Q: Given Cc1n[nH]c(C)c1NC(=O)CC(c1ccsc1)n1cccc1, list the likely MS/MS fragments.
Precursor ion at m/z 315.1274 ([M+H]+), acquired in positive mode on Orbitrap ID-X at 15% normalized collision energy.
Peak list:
[110.0714[2][C5H8N3+] 111.0262[100][C6H7S+] 112.0869[4][C5H10N3+] 138.0661[74][C6H8N3O+] 162.0372[14][C9H8NS+] 206.0747[22][C10H12N3S+] 248.0852[78][C12H14N3OS+] 315.1275[12][C16H19N4OS+]]
